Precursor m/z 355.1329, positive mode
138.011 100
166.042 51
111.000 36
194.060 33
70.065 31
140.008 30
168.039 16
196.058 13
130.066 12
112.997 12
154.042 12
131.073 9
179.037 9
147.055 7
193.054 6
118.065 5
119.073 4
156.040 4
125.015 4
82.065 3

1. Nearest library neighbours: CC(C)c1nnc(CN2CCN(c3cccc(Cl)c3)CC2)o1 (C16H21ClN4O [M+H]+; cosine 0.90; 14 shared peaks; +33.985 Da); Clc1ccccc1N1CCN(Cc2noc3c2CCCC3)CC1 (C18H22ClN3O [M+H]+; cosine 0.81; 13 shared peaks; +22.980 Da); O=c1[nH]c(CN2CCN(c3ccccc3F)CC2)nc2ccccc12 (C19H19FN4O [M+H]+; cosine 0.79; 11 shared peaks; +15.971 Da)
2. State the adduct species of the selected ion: [M+H]+
3. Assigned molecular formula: C19H19ClN4O
4. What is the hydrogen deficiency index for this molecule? 12
5. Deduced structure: c1(N2CCN(Cc3nc4ccccc4c(=O)[nH]3)CC2)cccc(Cl)c1
6. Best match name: 2-{[4-(3-chlorophenyl)piperazin-1-yl]methyl}-3,4-dihydroquinazolin-4-one
7. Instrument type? Bruker timsTOF Pro 2
8. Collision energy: 60 eV
9. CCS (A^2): 189.2
